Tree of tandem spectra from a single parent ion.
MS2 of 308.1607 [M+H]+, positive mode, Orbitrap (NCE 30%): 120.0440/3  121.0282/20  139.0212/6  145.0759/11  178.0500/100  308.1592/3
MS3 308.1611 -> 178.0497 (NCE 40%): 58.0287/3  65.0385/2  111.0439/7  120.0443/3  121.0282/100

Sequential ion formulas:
C15H22N3O4+ -(C6H14N2O)-> C9H8NO3+
Deduce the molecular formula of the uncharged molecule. C15H21N3O4. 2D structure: c1(C(=O)N2CC(O)C(N(C)C)C2)ccc(OCC(N)=O)cc1.
